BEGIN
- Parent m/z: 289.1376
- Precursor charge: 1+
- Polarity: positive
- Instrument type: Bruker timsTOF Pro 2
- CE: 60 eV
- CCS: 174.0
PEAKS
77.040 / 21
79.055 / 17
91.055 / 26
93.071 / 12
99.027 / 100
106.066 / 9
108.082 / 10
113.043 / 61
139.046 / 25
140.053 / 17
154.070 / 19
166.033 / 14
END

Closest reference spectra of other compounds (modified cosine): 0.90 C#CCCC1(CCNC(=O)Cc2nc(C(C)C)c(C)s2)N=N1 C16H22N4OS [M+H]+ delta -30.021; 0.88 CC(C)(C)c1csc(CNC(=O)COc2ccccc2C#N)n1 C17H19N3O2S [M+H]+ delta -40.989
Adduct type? [M+H]+
Assigned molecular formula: C16H20N2OS
Product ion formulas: 166.033 C8H8NOS+, 154.070 C8H12NS+, 140.053 C7H10NS+, 139.046 C7H9NS+, 93.071 C7H9+, 91.055 C7H7+, 79.055 C6H7+, 77.040 C6H5+
List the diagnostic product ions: 77.040 = phenyl
Any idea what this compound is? 2-(4-tert-butyl-1,3-thiazol-2-yl)-N-(3-methylphenyl)acetamide
Structure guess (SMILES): Cc1cccc(NC(=O)Cc2nc(C(C)(C)C)cs2)c1
